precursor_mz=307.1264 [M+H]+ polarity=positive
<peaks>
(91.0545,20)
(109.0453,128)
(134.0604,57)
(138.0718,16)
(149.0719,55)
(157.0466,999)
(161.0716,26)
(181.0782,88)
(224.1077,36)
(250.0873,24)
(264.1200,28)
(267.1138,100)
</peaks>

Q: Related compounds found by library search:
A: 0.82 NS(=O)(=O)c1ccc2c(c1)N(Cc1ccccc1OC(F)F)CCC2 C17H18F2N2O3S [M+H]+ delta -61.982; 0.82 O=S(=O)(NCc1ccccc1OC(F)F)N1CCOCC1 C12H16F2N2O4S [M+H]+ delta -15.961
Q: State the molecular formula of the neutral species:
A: C16H16F2N2O2
Q: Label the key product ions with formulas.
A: 267.1138 C16H15N2O2+; 157.0466 C8H7F2O+; 134.0604 C8H8NO+; 109.0453 C7H6F+
Q: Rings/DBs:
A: 9
Q: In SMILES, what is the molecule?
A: C(Nc1ccc(C)c(C(N)=O)c1)c1ccccc1OC(F)F
Q: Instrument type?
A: Bruker timsTOF Pro 2
Q: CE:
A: 20 eV
Q: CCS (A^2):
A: 170.4
